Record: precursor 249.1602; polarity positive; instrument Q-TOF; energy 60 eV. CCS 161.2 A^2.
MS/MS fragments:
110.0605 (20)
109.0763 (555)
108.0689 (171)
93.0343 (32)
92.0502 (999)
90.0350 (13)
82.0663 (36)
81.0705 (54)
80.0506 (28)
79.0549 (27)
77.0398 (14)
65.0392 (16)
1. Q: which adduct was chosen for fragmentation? [M+H]+
2. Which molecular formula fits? C14H20N2O2
3. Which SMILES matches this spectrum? CC(=O)Nc1cccc(NC(=O)CCC(C)C)c1
